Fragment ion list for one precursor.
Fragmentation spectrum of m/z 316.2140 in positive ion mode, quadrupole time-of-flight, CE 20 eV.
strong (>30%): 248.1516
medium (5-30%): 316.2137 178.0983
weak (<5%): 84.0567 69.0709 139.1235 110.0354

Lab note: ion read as [M+H]+, so M = 316.2140 - 1.0073 = 315.2067 Da.
Q: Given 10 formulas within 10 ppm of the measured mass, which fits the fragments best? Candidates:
C17H25N5O +2.6 ppm, 100%
C15H30N3O2P -2.7 ppm, 95%
C16H30ClN3O -3.2 ppm, 94%
C12H25F4N5 +6.7 ppm, 96%
C16H29NO5 +6.8 ppm, 94%
Of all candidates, C17H25N5O explains the product ions best (+2.6 ppm, RDBE 8).
Main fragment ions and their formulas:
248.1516 C12H18N5O+, loss of C5H8
178.0983 C9H12N3O+, loss of C8H14N2
84.0567 C3H6N3+, loss of C14H20N2O
69.0709 C5H9+, loss of C12H17N5O
Substructure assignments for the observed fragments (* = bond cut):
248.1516 *n1cc(NC(=O)NCC2CCC(C#N)CC2)cn1
178.0983 *C(=O)Nc1cnn(C(C)C2CC2)c1
84.0567 *Nc1cnn(*)c1
69.0709 *C(C)C1CC1
The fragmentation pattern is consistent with CC(C1CC1)n1cc(NC(=O)NCC2CCC(C#N)CC2)cn1, formula C17H25N5O.
